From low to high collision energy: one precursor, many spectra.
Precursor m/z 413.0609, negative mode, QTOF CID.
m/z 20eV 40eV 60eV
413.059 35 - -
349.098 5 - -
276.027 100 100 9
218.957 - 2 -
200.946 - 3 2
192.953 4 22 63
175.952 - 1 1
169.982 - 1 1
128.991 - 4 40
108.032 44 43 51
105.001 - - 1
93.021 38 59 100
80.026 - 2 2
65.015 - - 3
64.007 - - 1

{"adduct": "[M-H]-", "fragments": "276.027 C11H12ClFNO2S-, 192.953 C6H3ClFO2S-, 128.991 C6H3ClF-, 108.032 C3H2N5-", "formula": "C15H16ClFN6O3S", "name": "3-chloro-4-fluoro-N-{3-methyl-1-[3-(4H-1,2,4-triazol-3-yl)-1,2,4-oxadiazol-5-yl]butyl}benzene-1-sulfonamide", "smiles": "o1nc(-c2nnc[nH]2)nc1C(CC(C)C)NS(=O)(=O)c1ccc(F)c(Cl)c1"}
